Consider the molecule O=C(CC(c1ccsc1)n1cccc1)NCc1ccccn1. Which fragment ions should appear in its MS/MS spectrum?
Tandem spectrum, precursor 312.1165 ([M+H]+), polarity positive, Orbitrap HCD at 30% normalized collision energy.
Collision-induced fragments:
m/z intensidade
109.076 48
110.060 16
135.055 100
137.006 83
162.037 9
203.064 4
227.064 10
245.075 21
